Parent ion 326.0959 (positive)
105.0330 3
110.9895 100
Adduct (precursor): [M+H]+. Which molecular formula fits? C17H15N3O2S. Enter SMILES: O=C(c1ccsc1)N1CCC(c2noc(-c3ccccc3)n2)C1. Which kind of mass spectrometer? Orbitrap ID-X. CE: 60% (normalized).
